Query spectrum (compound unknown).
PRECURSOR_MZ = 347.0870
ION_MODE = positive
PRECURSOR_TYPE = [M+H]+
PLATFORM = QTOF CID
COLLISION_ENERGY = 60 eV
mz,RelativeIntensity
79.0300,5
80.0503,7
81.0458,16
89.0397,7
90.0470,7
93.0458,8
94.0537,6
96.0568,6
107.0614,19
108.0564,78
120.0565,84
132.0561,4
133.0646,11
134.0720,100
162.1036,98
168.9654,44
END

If [M+H]+ is correct, the neutral compound is 347.0870 - 1.0073 = 346.0797 Da.
The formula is C16H19BrN4 (+1.2 ppm, RDBE 9).
Product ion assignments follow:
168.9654 C7H6Br+, loss of C9H14N4
162.1036 C9H12N3+, loss of C7H8BrN
134.0720 C7H8N3+, loss of C9H12BrN
120.0565 C6H6N3+, loss of C10H14BrN
108.0564 C5H6N3+, loss of C11H14BrN
107.0614 C6H7N2+, loss of C10H13BrN2
81.0458 C4H5N2+, loss of C12H15BrN2
With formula C16H19BrN4, the structure that explains the spectrum is Brc1ccccc1CNC1CCCN(c2cccnn2)C1.
